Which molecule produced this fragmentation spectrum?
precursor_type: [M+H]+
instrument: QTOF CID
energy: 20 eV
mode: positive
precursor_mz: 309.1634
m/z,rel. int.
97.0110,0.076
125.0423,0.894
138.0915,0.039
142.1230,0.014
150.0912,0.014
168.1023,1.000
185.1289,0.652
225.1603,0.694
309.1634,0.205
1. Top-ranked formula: C16H24N2O2S
2. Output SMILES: CCC(NC(=O)N1CCC2(CCOCC2)C1)c1cccs1
3. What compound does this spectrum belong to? N-[1-(thiophen-2-yl)propyl]-8-oxa-2-azaspiro[4.5]decane-2-carboxamide
